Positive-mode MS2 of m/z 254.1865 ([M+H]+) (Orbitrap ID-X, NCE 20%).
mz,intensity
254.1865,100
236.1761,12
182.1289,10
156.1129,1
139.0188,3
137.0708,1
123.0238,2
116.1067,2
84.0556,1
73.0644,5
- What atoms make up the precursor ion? C13H24N3O2+
- Give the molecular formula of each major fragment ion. 236.1761 C13H22N3O+; 182.1289 C9H16N3O+; 73.0644 C4H9O+
- Which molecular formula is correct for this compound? C13H23N3O2
- What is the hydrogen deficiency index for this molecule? 4
- Proposed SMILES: COCC(C)n1ccc(NC(=O)CC(C)(C)C)n1
